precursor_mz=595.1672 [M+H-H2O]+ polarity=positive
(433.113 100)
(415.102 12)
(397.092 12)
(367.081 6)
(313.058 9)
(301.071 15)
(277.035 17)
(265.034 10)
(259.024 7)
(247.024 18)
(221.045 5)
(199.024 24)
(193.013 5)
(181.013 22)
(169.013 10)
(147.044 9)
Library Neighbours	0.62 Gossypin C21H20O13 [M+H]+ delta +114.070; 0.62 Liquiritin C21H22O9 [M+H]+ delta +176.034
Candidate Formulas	C27H32ClF2N4O6P (-1.8 ppm), C17H36Cl2F5N8O2PS (-1.9 ppm), C27H32O16 (+2.4 ppm), C29H36Cl2FN2O5P (-2.9 ppm); 490 CHNOPSFCl formulas within 5 ppm
Formula	C27H32O16
Fragments	433.113 C21H21O10+, 415.102 C21H19O9+, 397.092 C21H17O8+, 301.071 C16H13O6+, 277.035 C13H9O7+, 199.024 C8H7O6+, 181.013 C8H5O5+, 169.013 C7H5O5+
Neutral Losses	C6H10O5 (an anhydrohexose) to 433.113, C6H12O6 (a hexose) to 415.102
Np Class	Shikimates and Phenylpropanoids; Flavonoids
Name	Hydroxysafflor Yellow A
Smiles	O=C1C(=C(O)C=Cc2ccc(O)cc2)C(O)=C(C2OC(CO)C(O)C(O)C2O)C(=O)C1(O)C1OC(CO)C(O)C(O)C1O
Instrument	Orbitrap ID-X
Collision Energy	stepped or merged NCE 15/20/60
